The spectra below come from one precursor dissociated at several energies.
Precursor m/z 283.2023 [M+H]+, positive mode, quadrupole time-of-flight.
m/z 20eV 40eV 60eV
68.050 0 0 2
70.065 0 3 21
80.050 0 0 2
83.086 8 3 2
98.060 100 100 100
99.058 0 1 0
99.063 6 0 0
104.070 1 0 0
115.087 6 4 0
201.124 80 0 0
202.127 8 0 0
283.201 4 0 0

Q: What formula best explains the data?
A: C15H26N2O3
Q: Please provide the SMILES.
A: CCC(OC1CCCCC1)C(=O)NC1CC(=O)N(C)C1
